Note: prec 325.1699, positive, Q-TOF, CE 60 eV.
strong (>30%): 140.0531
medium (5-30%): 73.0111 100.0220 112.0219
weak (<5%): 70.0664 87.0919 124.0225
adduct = [M+H]+
formula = C15H24N4O2S
rdbe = 6
smiles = CC(=O)N1CCN(C(=O)CNC(C)(C)c2ncc(C)s2)CC1
